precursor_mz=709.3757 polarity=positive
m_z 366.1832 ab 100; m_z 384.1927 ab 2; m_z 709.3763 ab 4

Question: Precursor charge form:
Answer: [2M+Na]+
Question: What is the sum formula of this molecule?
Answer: C16H29N3O3S
Question: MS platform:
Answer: Bruker timsTOF Pro 2
Question: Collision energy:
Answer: 20 eV
Question: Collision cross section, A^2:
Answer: 278.8
